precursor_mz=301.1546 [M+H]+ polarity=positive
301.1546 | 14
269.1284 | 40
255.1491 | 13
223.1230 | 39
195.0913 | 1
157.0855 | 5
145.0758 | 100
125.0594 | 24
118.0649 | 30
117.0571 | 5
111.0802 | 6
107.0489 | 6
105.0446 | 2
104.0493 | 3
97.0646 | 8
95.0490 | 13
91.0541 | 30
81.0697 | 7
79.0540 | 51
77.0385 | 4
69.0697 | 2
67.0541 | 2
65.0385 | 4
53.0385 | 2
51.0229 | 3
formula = C17H20N2O3
smiles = C1(OC)CCC(C(=O)O)(n2cc(-c3ccccc3)cn2)CC1
instrument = Orbitrap ID-X, MSn scans merged into one pseudo-MS2
collision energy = merged NCE 20/30/40/60
